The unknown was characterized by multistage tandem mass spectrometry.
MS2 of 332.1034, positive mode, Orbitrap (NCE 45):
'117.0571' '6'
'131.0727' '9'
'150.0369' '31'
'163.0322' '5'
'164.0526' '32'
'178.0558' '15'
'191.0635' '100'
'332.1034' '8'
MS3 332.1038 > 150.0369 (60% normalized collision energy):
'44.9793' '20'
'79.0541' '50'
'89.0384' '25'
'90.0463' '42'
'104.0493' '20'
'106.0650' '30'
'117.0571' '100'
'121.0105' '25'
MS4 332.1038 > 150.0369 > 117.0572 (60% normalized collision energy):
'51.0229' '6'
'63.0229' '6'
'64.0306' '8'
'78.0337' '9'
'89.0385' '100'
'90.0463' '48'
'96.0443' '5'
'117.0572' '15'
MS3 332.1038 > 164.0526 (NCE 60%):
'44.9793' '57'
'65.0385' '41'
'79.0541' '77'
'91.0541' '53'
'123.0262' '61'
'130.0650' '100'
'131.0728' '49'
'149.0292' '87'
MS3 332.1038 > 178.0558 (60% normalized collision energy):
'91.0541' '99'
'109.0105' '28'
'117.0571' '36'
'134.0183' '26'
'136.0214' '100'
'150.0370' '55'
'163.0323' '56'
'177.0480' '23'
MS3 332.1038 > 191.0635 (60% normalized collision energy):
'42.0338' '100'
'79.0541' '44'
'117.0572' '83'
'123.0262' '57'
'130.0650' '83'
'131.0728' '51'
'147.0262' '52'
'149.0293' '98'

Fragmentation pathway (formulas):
C14H17F3N3OS+ -(C6H9F3N2O)-> C8H8NS+ -(HS)-> C8H7N+
C14H17F3N3OS+ -(C5H7F3N2O)-> C9H10NS+
C14H17F3N3OS+ -(C5H7F3NO)-> C9H10N2S+
C14H17F3N3OS+ -(C4H6F3NO)-> C10H11N2S+
{"adduct": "[M+H]+", "formula": "C14H16F3N3OS", "smiles": "Cn1cc(-c2ccc(CCNC(=O)CCC(F)(F)F)s2)cn1"}
